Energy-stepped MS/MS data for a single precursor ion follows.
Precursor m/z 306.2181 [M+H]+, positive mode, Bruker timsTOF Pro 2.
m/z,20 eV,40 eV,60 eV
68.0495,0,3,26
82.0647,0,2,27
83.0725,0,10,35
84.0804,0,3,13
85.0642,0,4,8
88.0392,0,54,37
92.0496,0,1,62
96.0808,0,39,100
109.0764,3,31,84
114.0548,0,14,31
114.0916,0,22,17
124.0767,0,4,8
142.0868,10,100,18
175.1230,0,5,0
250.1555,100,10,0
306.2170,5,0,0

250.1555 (C13H20N3O2+) is most intense at low collision energy but is overtaken by 96.0808 (C6H10N+) at high collision energy.
1. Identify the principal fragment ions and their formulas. 250.1555 C13H20N3O2+; 142.0868 C7H12NO2+; 114.0916 C6H12NO+; 114.0548 C5H8NO2+; 109.0764 C6H9N2+; 96.0808 C6H10N+; 92.0496 C6H6N+; 88.0392 C3H6NO2+
2. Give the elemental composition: C17H27N3O2
3. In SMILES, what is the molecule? Cc1cccc(NC2CCN(CC(=O)OC(C)(C)C)CC2)n1
